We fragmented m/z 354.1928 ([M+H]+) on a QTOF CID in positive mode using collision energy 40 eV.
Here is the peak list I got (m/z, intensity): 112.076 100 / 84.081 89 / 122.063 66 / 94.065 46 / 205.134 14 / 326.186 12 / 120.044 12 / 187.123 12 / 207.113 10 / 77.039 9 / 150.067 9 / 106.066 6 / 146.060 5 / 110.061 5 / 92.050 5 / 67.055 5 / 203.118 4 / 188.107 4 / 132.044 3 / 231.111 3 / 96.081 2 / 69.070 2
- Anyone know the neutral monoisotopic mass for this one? 353.1852
- Elemental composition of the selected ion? C19H24N5O2+
- Fragment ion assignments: 112.076 C6H10NO+; 94.065 C6H8N+; 84.081 C5H10N+
- Can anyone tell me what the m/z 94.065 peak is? C6H8N+
- Which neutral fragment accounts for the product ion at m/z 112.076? C13H14N4O
- Informative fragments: 84.081 = tetrahydropyridinium (piperidine type); 77.039 = phenyl
- What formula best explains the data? C19H23N5O2
- Unsaturation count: 11
- What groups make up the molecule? amide, benzene ring, piperidine
- Structure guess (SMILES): O=C(Nc1ccccc1)C1CCCN(C(=O)C2CCc3[nH]nnc3C2)C1
